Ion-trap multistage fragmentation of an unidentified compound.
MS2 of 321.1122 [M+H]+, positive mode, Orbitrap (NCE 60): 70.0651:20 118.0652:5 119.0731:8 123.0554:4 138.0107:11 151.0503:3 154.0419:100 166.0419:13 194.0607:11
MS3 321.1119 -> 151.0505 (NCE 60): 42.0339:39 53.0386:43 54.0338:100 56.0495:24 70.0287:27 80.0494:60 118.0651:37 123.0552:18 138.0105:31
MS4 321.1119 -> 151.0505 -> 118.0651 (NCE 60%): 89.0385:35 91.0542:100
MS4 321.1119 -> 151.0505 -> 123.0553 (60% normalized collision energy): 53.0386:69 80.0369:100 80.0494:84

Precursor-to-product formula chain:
C15H18ClN4O2+ -(C8H11ClN2)-> C7H7N2O2+ -(CO)-> C6H7N2O+
Formula: C15H17ClN4O2
Name: 6-{[4-(4-chlorophenyl)-1-piperazinyl]methyl}-2,4(1H,3H)-pyrimidinedione
Smiles: O=c1cc(CN2CCN(c3ccc(Cl)cc3)CC2)[nH]c(=O)[nH]1
